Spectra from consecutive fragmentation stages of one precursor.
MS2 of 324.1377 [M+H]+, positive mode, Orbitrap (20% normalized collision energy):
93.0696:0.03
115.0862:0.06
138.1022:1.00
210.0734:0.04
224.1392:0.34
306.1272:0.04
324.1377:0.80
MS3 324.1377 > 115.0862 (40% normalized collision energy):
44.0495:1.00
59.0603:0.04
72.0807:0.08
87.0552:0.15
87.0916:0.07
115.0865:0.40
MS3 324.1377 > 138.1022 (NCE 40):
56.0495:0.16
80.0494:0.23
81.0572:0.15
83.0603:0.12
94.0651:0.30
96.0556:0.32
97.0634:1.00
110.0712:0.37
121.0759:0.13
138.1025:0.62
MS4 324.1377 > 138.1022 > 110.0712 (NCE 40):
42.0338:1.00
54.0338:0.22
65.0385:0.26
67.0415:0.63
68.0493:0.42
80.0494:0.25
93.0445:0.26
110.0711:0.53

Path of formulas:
C15H22N3O3S+ -(C8H10O3S)-> C7H12N3+ -(C2H4)-> C5H8N3+
FORMULA	C15H21N3O3S
SMILES	Cc1c(NC(=O)C2CC23CCS(=O)(=O)CC3)n[nH]c1C1CC1
